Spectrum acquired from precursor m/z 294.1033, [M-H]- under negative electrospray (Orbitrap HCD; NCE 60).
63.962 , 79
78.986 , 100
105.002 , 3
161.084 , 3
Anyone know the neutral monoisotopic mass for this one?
295.1103
Neutral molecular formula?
C12H17N5O2S
Annotated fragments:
78.986 CH3O2S-; 63.962 O2S-
Deduced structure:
n1cnc2nc(CCC)cc(N3CC(S(C)(=O)=O)C3)n12
